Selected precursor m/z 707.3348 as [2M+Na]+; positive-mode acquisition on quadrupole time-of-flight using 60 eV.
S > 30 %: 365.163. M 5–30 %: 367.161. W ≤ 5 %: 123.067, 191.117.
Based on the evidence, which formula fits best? C15H26N4O3S. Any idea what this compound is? N,N-diethyl-1-[(1,3,5-trimethyl-1H-pyrazol-4-yl)sulfonyl]pyrrolidine-2-carboxamide. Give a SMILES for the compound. CCN(CC)C(=O)C1CCCN1S(=O)(=O)c1c(C)nn(C)c1C.
